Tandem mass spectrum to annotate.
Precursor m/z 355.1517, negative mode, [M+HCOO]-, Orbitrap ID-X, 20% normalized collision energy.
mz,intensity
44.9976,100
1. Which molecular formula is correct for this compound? C15H22N2O5
2. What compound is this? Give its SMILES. COC(=O)C1CC(O)CN1C(=O)C(c1cc(C)no1)C(C)C
